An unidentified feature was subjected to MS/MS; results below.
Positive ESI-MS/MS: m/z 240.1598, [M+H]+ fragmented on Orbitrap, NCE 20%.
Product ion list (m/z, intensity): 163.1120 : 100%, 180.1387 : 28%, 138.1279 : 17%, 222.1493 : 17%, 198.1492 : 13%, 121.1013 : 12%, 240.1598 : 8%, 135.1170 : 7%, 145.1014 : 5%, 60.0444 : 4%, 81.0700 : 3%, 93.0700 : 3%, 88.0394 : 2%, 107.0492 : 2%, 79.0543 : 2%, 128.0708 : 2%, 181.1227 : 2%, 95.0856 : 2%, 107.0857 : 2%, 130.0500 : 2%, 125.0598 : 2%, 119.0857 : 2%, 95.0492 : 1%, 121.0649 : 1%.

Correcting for [M+H]+, the parent compound comes out at 240.1598 - 1.0073 = 239.1525 Da.
Within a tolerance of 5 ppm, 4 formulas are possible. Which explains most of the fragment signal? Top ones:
C6H21N7OS -1.3 ppm, 2%
C13H21NO3 +1.6 ppm, 98%
C11H23F2NS +2.5 ppm, 1%
C10H22FNO4 -3.2 ppm, 2%
For C13H21NO3, m/z 163.1120 corresponds to C11H15O+; C6H21N7OS offers no such fragment.
Fragment-based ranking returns C13H21NO3; error = +1.6 ppm, RDBE = 4.
With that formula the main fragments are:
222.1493 C13H20NO2+, loss of water (H2O)
198.1492 C11H20NO2+, loss of ketene (C2H2O)
180.1387 C11H18NO+, loss of acetic acid (C2H4O2)
163.1120 C11H15O+, loss of C2H7NO2
145.1014 C11H13+, loss of C2H9NO3
138.1279 C9H16N+, loss of C4H6O3
135.1170 C10H15+, loss of C3H7NO3
121.1013 C9H13+, loss of C4H9NO3
60.0444 C2H6NO+, loss of C11H16O2
Rough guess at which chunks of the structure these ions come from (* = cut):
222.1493 *C(=O)CC(CC=CC=CCCC)NC(C)=O
198.1492 *NC(CC=CC=CCCC)CC(=O)O
180.1387 *C(CC=CC=CCCC)NC(C)=O
163.1120 *C(=O)CC(*)CC=CC=CCCC
Answer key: (5E,7E)-3-acetamidoundeca-5,7-dienoic acid (C13H21NO3); SMILES CCCC=CC=CCC(CC(=O)O)NC(C)=O
